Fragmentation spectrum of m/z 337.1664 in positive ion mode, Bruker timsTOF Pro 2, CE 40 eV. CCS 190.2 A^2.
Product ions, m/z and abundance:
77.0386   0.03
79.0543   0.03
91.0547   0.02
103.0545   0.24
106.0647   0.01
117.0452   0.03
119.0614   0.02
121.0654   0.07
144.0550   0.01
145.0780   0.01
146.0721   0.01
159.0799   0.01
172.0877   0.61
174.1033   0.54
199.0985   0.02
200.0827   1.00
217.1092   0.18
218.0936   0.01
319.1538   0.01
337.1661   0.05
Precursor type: [M+H]+
What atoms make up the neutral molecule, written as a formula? C19H20N4O2
Proposed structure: CCc1nc(-c2ccc(C(=O)NC(CO)c3ccccc3)cc2)n[nH]1
What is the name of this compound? 4-(5-ethyl-1H-1,2,4-triazol-3-yl)-N-(2-hydroxy-1-phenylethyl)benzamide
